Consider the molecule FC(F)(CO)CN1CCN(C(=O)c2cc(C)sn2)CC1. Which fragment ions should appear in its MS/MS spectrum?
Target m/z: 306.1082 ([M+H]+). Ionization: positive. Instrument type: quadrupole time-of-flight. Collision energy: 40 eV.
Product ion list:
70.995 2
98.006 30 C4H4NS+
120.062 5 C5H8F2N+
125.017 10 C5H5N2S+
126.001 100 C5H4NOS+
127.997 6
138.073 7 C5H10F2NO+
164.052 12 C6H8F2NO2+
169.044 11
195.059 29 C9H11N2OS+
219.040 8
263.067 25 C10H13F2N2O2S+
